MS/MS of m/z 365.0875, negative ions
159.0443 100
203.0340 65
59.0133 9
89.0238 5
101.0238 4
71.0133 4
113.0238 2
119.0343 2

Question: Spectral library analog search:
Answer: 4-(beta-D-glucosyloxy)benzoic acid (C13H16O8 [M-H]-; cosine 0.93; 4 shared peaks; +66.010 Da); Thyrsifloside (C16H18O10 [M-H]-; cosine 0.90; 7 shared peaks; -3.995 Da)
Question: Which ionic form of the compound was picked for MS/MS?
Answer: [M-H]-
Question: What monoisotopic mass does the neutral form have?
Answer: 366.0951
Question: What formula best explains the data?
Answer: C17H18O9
Question: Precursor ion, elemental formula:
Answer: C17H17O9-
Question: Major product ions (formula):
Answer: 203.0340 C11H7O4-, 159.0443 C10H7O2-, 101.0238 C4H5O3-, 89.0238 C3H5O3-, 59.0133 C2H3O2-
Question: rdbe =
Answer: 9
Question: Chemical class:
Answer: Organic oxygen compounds / Organooxygen compounds
Question: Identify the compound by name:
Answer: Psoralenoside
Question: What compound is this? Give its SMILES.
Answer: O=C(O)C=Cc1cc2ccoc2cc1OC1OC(CO)C(O)C(O)C1O
Question: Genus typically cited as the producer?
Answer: Cullen
Question: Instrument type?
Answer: Orbitrap ID-X
Question: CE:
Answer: NCE 30%
